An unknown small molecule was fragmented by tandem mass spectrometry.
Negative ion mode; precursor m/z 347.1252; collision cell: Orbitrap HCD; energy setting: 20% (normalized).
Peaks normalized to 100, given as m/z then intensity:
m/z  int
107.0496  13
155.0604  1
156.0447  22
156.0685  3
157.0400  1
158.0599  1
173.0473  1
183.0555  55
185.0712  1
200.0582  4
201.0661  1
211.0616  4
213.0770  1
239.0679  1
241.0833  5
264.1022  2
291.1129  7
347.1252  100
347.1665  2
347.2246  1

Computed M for [M-H]-: 347.1252 + 1.0073 = 348.1325
Accurate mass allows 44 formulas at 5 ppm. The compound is C18H16N6O2 (-2.9 ppm, 14 rings plus double bonds).
Taking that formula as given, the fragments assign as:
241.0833 C11H9N6O-, loss of C7H6O
211.0616 C11H7N4O-, loss of C7H8N2O
183.0555 C11H7N2O-, loss of C7H8N4O
156.0685 C10H8N2-, loss of C8H7N4O2
156.0447 C10H6NO-, loss of C8H9N5O
107.0496 C7H7O-, loss of C11H8N6O
Pieces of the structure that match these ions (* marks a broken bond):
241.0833 *C(=O)C1=C(C)Nc2nnnn2C1c1ccccn1
107.0496 *OCc1ccccc1
The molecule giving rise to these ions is CC1=C(C(=O)OCc2ccccc2)C(c2ccccn2)n2nnnc2N1 (C18H16N6O2).
WARNING: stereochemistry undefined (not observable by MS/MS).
